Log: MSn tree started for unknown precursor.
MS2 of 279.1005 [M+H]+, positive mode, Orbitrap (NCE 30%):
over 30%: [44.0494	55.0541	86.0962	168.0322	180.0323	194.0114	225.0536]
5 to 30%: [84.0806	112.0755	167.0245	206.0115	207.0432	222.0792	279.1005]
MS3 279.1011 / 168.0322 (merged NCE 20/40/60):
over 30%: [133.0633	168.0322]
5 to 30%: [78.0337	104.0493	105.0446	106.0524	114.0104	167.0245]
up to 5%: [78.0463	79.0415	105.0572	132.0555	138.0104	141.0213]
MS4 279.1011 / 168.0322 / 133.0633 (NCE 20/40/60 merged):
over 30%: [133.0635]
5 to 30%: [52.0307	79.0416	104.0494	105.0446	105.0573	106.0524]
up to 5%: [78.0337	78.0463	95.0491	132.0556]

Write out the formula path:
C13H16ClN4O+, minus C6H9NO gives C7H7ClN3+, minus Cl gives C7H7N3+
{"formula": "C13H15ClN4O", "smiles": "CN(CC1CC1)C(=O)Nc1ccc(Cl)c2cn[nH]c12"}
